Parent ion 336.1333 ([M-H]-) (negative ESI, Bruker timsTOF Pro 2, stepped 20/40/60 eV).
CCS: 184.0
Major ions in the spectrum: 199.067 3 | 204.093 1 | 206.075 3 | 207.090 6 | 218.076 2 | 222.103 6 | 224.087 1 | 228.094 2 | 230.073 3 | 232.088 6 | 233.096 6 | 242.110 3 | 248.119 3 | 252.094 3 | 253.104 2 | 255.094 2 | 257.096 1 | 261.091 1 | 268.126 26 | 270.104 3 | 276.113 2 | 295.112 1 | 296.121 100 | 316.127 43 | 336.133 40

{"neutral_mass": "337.1402", "precursor_ion": "C17H17F3N3O-", "fragments": "316.127 C17H16F2N3O-, 296.121 C17H15FN3O-, 268.126 C16H15FN3-, 242.110 C14H13FN3-, 222.103 C14H12N3-", "neutral_losses": "FH (hydrogen fluoride) to 316.127", "formula": "C17H18F3N3O", "rdbe": "9", "groups": "amide, benzene ring, pyrazole, aryl fluoride", "smiles": "Cc1cc(C)n(-c2ccc(NC(=O)C3(C)CC(F)(F)C3)cc2F)n1", "name": "N-[4-(3,5-dimethyl-1H-pyrazol-1-yl)-3-fluorophenyl]-3,3-difluoro-1-methylcyclobutane-1-carboxamide"}
